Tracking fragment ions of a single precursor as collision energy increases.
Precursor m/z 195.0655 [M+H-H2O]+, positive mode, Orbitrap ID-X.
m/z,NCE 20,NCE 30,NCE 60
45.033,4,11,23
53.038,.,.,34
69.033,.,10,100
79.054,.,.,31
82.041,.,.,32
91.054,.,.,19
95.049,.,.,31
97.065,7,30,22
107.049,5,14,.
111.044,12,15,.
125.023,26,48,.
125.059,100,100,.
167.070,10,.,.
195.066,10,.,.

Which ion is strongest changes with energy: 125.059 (C7H9O2+) at the low end, 69.033 (C4H5O+) at the high end.
fragments	125.059 C7H9O2+, 125.023 C6H5O3+, 111.044 C6H7O2+, 107.049 C7H7O+, 97.065 C6H9O+, 95.049 C6H7O+, 91.054 C7H7+, 82.041 C5H6O+
formula	C10H12O5
smiles	COc1cc(C(C)CC(=O)O)oc(=O)c1
